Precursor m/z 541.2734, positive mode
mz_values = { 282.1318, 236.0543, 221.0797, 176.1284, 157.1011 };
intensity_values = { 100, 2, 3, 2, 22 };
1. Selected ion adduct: [2M+Na]+
2. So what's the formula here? C12H21NO5
3. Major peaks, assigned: 282.1318 C12H21NNaO5+
4. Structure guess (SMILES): CC(C)CC(CNC(=O)C1COCCO1)C(=O)O
5. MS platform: Bruker timsTOF Pro 2
6. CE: 60 eV
7. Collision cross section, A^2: 223.4
